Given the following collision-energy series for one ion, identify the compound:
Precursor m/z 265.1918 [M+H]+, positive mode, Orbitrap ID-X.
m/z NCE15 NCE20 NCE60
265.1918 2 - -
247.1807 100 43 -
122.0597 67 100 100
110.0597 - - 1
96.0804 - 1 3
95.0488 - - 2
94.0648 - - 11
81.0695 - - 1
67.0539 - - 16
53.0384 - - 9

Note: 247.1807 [C15H23N2O+] is the top peak at low CE, replaced by 122.0597 [C7H8NO+] once the energy is high.
Question: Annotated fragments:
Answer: 247.1807 C15H23N2O+, 122.0597 C7H8NO+, 94.0648 C6H8N+, 67.0539 C5H7+
Question: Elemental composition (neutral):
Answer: C15H24N2O2
Question: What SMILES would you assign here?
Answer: n1(C)c(C)ccc1C(=O)NCC1(O)CCCCCC1
